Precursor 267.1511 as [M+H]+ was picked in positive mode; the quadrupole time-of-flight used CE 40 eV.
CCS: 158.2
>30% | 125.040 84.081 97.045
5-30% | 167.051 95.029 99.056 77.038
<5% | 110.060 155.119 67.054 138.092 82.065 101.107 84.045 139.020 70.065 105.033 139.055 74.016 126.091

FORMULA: C14H19FN2O2
SMILES: NC1CCN(C(=O)CCOc2ccccc2F)CC1
